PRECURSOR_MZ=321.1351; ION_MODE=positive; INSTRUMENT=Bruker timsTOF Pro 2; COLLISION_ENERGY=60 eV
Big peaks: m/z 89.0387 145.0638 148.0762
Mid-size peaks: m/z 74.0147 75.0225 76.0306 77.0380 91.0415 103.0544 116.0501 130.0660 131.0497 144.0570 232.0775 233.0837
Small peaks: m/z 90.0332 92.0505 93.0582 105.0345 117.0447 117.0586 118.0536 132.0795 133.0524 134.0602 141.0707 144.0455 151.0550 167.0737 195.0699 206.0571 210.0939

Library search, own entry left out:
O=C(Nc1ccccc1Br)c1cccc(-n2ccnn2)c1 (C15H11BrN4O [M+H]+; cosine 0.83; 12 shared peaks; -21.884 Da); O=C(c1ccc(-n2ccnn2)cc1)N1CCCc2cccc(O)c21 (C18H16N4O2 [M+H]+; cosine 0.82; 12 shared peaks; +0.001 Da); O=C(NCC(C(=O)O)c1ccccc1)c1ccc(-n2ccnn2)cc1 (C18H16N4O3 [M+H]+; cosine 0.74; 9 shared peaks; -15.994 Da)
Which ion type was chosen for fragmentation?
[M+H]+
Formula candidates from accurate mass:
C18H16N4O2 (+1.6 ppm), C8H22FN4O6P (+5.4 ppm), C12H24ClF3N2S (-7.1 ppm), C12H20F4O5 (+9.8 ppm); 54 CHNOPSFCl formulas within 10 ppm
Suggest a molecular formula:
C18H16N4O2
Identify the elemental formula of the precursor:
C18H17N4O2+
Fragment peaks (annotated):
148.0762 C9H10NO+; 145.0638 C10H9O+; 89.0387 C7H5+
Predicted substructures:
amide, phenol, benzene ring
What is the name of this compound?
1-[3-(1H-1,2,3-triazol-1-yl)benzoyl]-1,2,3,4-tetrahydroquinolin-8-ol
2D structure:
O=C(c1cccc(-n2ccnn2)c1)N1CCCc2cccc(O)c21
